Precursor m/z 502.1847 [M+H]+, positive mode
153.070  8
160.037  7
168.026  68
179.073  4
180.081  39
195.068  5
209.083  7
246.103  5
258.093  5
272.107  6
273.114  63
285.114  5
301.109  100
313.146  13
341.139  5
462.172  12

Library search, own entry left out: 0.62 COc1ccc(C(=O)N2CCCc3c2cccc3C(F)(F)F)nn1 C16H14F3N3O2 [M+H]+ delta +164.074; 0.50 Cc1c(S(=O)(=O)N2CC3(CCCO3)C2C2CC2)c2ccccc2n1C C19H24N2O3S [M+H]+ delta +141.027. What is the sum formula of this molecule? C28H22F3N5O. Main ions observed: 301.109 C18H13N4O+, 180.081 C13H10N+, 168.026 C8H4F2NO+. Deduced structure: Cc1ccc(C(=O)Nc2cccc(C(F)(F)F)c2)cc1-c1ccc2c(-c3cnn(C4CC4)c3)n[nH]c2c1. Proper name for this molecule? FGFR1/DDR2 inhibitor 1. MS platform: Orbitrap ID-X. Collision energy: NCE 60%.
